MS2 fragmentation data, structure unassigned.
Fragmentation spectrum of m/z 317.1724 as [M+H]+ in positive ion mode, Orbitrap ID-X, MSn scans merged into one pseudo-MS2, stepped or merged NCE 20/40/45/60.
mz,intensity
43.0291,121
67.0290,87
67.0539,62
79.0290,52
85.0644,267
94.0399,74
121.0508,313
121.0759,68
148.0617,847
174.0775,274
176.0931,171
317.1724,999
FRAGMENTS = 174.0775 C8H8N5+; 148.0617 C6H6N5+; 121.0508 C5H5N4+
FORMULA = C15H20N6O2
RDBE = 9
GROUPS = amide
SMILES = CN(C(=O)C1CCCCO1)C1CN(c2ccc3nncn3n2)C1
